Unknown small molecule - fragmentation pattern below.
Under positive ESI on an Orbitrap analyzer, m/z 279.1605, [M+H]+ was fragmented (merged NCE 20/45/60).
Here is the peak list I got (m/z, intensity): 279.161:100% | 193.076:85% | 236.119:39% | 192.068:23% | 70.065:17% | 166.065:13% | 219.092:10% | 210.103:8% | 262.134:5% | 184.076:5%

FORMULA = C17H18N4
GROUPS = secondary amine; aniline nitrogen; benzene ring; piperazine
SMILES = c1ccc2c(c1)N=C(N1CCNCC1)c1ccccc1N2
NAME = DREADD agonist 21
